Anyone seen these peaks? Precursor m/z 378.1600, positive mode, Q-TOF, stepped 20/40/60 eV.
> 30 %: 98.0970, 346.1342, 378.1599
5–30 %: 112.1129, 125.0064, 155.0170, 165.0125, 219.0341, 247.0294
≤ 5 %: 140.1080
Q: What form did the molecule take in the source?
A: [M+H]+
Q: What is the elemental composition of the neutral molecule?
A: C17H23N5O3S
Q: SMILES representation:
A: COCc1ccsc1C(=O)Nc1ncn(CC(=O)N2CCCCCC2)n1
